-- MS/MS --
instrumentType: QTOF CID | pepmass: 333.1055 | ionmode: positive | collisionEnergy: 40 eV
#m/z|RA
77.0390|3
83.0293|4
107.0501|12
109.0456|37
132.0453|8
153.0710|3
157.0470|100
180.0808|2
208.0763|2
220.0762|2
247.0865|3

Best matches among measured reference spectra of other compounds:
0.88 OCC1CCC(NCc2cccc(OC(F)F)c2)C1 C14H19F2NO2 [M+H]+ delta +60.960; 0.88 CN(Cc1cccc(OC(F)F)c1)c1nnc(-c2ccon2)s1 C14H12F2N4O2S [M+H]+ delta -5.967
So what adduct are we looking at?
[M+H]+
Formula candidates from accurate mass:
C17H14F2N2O3 (+2.9 ppm), C13H18F5O2P (+5.3 ppm), C13H21N2O4PS (+6.8 ppm), C15H14ClFN6 (+9.0 ppm); 79 CHNOPSFCl formulas within 10 ppm
Molecular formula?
C17H14F2N2O3
Any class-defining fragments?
77.0390 = phenyl
What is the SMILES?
O=C(Cc1noc2ccccc12)NCc1cccc(OC(F)F)c1
Any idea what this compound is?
2-(1,2-benzoxazol-3-yl)-N-{[3-(difluoromethoxy)phenyl]methyl}acetamide
